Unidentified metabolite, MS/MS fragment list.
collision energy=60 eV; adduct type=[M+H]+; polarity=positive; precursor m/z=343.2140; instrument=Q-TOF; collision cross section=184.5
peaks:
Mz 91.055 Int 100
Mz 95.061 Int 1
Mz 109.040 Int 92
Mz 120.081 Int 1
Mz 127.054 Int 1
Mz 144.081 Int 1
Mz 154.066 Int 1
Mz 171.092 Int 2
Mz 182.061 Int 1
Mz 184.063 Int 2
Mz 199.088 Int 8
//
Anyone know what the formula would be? C19H26N4O2. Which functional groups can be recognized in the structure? amide, benzene ring, pyrazole. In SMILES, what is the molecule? Cc1cc(C(=O)N(CCC(N)=O)Cc2ccccc2)nn1C(C)(C)C. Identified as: 3-[N-benzyl-1-(1-tert-butyl-5-methyl-1H-pyrazol-3-yl)formamido]propanamide.
